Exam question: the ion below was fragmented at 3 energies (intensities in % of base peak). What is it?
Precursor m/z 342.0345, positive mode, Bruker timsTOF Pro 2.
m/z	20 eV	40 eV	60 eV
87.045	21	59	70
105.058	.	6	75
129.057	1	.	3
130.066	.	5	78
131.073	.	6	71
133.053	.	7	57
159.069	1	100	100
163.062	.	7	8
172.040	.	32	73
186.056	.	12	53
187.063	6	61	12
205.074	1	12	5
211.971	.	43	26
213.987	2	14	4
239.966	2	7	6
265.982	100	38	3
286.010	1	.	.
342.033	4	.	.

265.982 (C11H9BrNO2+) is most intense at low collision energy but is overtaken by 159.069 (C10H9NO+) at high collision energy.
Question: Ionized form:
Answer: [M+H]+
Question: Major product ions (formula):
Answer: 265.982 C11H9BrNO2+; 213.987 C8H9BrNO+; 211.971 C8H7BrNO+; 205.074 C11H11NO3+; 187.063 C11H9NO2+; 186.056 C11H8NO2+; 172.040 C10H6NO2+; 159.069 C10H9NO+
Question: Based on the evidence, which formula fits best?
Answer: C14H16BrNO4
Question: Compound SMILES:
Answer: O=C(CC1OCCCO1)N1CCOc2ccc(Br)cc21
